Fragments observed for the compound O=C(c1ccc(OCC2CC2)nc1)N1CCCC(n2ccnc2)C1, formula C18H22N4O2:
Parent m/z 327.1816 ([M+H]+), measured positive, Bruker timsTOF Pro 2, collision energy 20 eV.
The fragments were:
tall (>30%):
176.0712 / 259.1442 / 273.1345 / 327.1818
medium (5-30%):
84.0809 / 122.0242 / 205.0975
short (<5%):
123.0923 / 156.1502 / 229.1695
CCS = 189.1
